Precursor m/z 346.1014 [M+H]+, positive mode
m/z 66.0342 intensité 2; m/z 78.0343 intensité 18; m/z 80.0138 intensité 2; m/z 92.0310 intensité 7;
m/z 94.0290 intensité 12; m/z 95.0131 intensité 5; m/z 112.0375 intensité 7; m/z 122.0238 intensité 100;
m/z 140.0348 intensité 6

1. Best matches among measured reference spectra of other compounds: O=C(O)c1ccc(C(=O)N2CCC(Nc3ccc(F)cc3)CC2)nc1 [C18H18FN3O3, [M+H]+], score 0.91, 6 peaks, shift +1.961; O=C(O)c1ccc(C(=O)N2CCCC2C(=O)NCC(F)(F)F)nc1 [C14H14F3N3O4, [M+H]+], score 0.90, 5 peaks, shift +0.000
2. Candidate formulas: C14H14F3N3O4 (+1.4 ppm), C13H19ClF3NO4 (-3.9 ppm), C10H21FN3O5PS (+5.1 ppm), C22H16ClNO (+6.0 ppm), C20H12FN3O2 (+8.0 ppm); 84 CHNOPSFCl formulas within 10 ppm
3. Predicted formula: C14H14F3N3O4
4. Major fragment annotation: 122.0238 C6H4NO2+; 112.0375 C3H5F3N+; 95.0131 C5H3O2+; 94.0290 C5H4NO+; 92.0310 C3H4F2N+; 78.0343 C5H4N+
5. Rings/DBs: 8
6. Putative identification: 6-{methyl[2-oxo-1-(2,2,2-trifluoroethyl)pyrrolidin-3-yl]carbamoyl}pyridine-3-carboxylic acid
7. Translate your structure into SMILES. O=C(c1ccc(C(=O)O)cn1)N(C)C1CCN(CC(F)(F)F)C1=O
8. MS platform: Bruker timsTOF Pro 2
9. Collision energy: 60 eV
10. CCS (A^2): 173.8
